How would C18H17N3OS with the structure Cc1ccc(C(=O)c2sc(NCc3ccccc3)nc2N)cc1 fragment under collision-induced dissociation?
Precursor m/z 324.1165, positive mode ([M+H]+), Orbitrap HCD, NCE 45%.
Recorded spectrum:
#1 91.0538	999 C7H7+
#2 109.0643	21
#3 119.0487	689 C8H7O+
#4 190.0319	39
#5 232.0539	239 C11H10N3OS+
#6 233.0618	34 C11H11N3OS+
#7 324.1169	55 C18H18N3OS+
